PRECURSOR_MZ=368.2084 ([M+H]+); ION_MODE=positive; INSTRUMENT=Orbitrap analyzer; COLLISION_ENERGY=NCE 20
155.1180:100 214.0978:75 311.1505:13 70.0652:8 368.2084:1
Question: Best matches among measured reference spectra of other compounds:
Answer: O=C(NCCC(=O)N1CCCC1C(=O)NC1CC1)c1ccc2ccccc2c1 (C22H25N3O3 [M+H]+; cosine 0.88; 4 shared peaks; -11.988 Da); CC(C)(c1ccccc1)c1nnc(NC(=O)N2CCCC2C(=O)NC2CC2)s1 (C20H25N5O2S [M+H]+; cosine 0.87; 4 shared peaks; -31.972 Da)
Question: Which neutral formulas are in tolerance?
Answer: C11H27FN9O2P (+0.5 ppm), C20H25N5O2 (+0.8 ppm), C14H31Cl2N7 (-1.8 ppm), C19H30ClN3O2 (-4.2 ppm), C19H29NO6 (+4.5 ppm); 18 CHNOPSFCl formulas within 5 ppm
Question: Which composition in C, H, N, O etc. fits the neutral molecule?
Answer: C20H25N5O2
Question: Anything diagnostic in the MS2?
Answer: 70.0652 = pyrrolinium (proline/pyrrolidine immonium)
Question: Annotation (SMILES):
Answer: Cc1ccc(-n2nc(NC(=O)N3CCCC3C(=O)NC3CC3)cc2C)cc1
